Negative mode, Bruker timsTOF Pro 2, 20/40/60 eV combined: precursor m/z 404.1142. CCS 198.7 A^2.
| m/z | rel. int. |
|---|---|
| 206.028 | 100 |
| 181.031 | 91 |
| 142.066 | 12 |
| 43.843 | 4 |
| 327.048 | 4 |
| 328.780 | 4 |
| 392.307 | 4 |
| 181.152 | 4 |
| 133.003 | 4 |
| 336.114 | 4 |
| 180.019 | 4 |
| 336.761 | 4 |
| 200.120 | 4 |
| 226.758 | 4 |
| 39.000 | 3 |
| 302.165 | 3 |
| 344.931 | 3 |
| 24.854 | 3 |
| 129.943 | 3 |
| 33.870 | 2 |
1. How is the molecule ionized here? [M-H]-
2. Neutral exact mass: 405.1210
3. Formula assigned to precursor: C21H20F2NO3S-
4. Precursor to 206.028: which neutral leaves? C11H12F2O
5. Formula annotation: C21H21F2NO3S
6. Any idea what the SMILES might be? O=C(NC1(c2ccc(F)cc2F)CCCC1)C1CCS(=O)(=O)c2ccccc21
